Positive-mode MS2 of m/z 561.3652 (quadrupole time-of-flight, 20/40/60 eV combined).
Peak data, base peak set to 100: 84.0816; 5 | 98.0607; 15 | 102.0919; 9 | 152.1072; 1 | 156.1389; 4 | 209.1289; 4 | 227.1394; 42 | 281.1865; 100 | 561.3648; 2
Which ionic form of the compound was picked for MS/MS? [2M+H]+
Formula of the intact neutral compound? C15H24N2O3
Which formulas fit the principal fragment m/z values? 281.1865 C15H25N2O3+; 227.1394 C11H19N2O3+; 209.1289 C11H17N2O2+; 156.1389 C9H18NO+; 102.0919 C5H12NO+; 98.0607 C5H8NO+; 84.0816 C5H10N+
How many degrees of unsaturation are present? 5
Does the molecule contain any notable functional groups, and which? amide, lactam, piperidine
Best-matching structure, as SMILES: C1CC(OCC2CC2)CCN1C(=O)C1CCCC(=O)N1
What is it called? (6R)-6-[4-(cyclopropylmethoxy)piperidine-1-carbonyl]piperidin-2-one
